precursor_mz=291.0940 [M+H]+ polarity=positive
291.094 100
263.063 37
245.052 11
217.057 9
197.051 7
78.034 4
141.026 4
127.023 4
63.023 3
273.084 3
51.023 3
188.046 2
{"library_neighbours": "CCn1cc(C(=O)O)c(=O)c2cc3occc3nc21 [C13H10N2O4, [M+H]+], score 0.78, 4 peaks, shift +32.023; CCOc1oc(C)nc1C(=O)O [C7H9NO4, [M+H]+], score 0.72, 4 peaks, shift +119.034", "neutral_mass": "290.0867", "formula": "C15H12F2N2O2", "precursor_ion": "C15H13F2N2O2+", "fragments": "263.063 C13H9F2N2O2+, 245.052 C13H7F2N2O+, 217.057 C12H7F2N2+, 197.051 C12H6FN2+", "rdbe": "10", "smiles": "Fc1ccc(-n2nc(C(=O)O)c3c2C2CCC3C2)c(F)c1", "instrument": "Orbitrap ID-X, MSn scans merged into one pseudo-MS2", "collision_energy": "NCE 20/40/60 merged"}
